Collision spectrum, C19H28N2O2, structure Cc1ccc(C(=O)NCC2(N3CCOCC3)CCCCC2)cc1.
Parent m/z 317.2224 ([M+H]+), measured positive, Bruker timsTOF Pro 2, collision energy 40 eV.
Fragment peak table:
mz;RelativeIntensity
88.076;10
91.055;12
93.070;7
95.086;13
119.050;100
136.076;12
230.154;3
Ion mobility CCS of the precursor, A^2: 178.5
